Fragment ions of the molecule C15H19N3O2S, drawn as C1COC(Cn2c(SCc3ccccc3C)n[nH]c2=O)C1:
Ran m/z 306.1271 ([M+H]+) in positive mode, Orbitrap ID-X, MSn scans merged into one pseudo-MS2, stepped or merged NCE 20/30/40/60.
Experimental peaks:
51.0229/0.205 "C4H3+", 53.0386/0.042 "C4H5+", 65.0385/0.026 "C5H5+", 77.0385/0.124 "C6H5+", 79.0542/0.195 "C6H7+"
95.0491/0.262, 103.0542/0.198 "C8H7+", 105.0698/1.000 "C8H9+", 306.1273/0.071 "C15H20N3O2S+"
